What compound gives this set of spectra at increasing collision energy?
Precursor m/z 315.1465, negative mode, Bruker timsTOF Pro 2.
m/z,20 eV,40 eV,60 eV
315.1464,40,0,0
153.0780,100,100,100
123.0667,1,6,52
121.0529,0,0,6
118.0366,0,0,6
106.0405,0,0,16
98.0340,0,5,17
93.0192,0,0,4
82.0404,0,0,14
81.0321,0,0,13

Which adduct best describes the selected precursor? [M-H]-. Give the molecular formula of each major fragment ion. 153.0780 C6H9N4O-, 123.0667 C5H7N4-, 106.0405 C5H4N3-, 98.0340 C3H4N3O-, 82.0404 C3H4N3-. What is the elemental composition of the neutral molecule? C16H20N4O3. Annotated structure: COc1ccc(C)cc1CC(=O)NC1CCOC1c1ncn[nH]1.
